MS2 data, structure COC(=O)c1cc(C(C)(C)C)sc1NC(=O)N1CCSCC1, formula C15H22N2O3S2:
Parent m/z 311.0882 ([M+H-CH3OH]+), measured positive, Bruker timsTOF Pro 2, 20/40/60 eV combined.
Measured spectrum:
weak [up to 5%]:
137.0287, 136.0223
medium [5 to 30%]:
311.0891, 165.0244, 210.0402, 130.0324
strong [over 30%]:
208.0433
Ion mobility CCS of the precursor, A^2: 176.2
